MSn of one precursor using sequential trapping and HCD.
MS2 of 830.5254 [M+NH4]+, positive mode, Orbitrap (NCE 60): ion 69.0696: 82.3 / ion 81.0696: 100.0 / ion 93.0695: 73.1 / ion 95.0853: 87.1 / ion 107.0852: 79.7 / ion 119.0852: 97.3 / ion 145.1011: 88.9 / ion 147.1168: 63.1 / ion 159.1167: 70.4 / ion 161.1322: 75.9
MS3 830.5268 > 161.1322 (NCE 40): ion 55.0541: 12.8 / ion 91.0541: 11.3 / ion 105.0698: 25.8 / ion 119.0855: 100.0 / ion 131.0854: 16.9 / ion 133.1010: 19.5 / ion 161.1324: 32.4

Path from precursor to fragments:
C43H76NO14+ -(C31H59NO14)-> C12H17+
State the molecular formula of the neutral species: C43H72O14. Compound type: Lipids and lipid-like molecules > Steroids and steroid derivatives > Steroidal glycosides. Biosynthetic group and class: Terpenoids > Triterpenoids > Cucurbitane triterpenoids. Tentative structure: COC1C=C2C(CCC(OC3OC(CO)C(O)C(O)C3O)C2(C)C)C2(C)CCC3(C)C(C(C)C(O)C(C=C(C)C)OC4OC(CO)C(O)C(O)C4O)CCC3(C)C12. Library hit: Karaviloside V. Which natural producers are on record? Momordica charantia.
